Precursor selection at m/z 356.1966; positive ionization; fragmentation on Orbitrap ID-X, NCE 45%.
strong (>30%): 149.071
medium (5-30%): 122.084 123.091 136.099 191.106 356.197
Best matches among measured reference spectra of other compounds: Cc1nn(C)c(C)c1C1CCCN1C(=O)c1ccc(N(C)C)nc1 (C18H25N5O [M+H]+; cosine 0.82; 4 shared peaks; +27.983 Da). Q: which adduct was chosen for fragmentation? [M+H]+. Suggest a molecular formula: C20H25N3O3. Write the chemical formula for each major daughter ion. 191.106 C12H15O2+, 149.071 C8H9N2O+, 123.091 C7H11N2+, 122.084 C7H10N2+. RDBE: 10. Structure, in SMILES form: COc1ccc(C2CCCN2C(=O)c2cnc3n2CCCC3)c(OC)c1.
